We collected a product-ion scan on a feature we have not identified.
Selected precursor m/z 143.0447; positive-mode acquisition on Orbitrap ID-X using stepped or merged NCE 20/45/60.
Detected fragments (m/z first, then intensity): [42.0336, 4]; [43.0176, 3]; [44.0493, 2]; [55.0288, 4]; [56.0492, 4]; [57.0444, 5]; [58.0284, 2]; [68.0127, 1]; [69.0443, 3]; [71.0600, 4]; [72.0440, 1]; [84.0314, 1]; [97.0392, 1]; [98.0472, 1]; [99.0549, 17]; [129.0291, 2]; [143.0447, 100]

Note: [M+H]+ assumed; M = 143.0447 - 1.0073 = 142.0374 Da.
The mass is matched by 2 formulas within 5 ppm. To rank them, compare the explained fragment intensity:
C5H6N2O3 -2.9 ppm, 100%
C3H8F2N2S -1.4 ppm, 39%
m/z 99.0549 fits C4H7N2O+ from C5H6N2O3 but has no sub-formula in C3H8F2N2S.
Most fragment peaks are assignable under C5H6N2O3, so it is kept (-2.9 ppm, RDBE 4).
MS2 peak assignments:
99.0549 C4H7N2O+, loss of carbon dioxide (CO2)
71.0600 C3H7N2+, loss of C2O3
57.0444 C2H5N2+, loss of C3H2O3
55.0288 C2H3N2+, loss of C3H4O3
Structural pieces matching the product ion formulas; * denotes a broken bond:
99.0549 *c1c[nH]c(=O)n1C
Which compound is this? 3-Methyl-2-oxo-2,3-dihydro-1H-imidazole-4-carboxylic acid, C5H6N2O3, SMILES Cn1c(C(=O)O)c[nH]c1=O.
